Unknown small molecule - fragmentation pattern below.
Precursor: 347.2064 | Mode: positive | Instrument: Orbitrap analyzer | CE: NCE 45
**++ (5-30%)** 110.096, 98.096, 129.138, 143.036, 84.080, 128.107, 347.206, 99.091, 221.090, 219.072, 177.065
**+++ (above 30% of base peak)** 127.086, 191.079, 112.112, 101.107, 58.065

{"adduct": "[M+H]+", "formula": "C18H26N4O3", "smiles": "CC(=O)Nc1cccc(NC(=O)N2CCCN(C(=O)C(C)C)CC2)c1"}
